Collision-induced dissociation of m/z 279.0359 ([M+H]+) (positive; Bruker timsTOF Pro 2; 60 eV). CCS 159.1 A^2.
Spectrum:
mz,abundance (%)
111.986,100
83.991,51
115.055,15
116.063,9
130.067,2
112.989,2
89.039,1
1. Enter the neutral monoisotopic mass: 278.0281
2. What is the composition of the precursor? C13H12ClN2OS+
3. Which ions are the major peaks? 115.055 C9H7+; 111.986 C4H2NOS+; 83.991 C3H2NS+
4. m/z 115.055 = C9H7+
5. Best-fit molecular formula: C13H11ClN2OS
6. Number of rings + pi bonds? 9
7. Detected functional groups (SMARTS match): amide; benzene ring; thiazole; aryl chloride
8. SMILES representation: c1scnc1C(=O)N1CCc2ccc(Cl)cc2C1
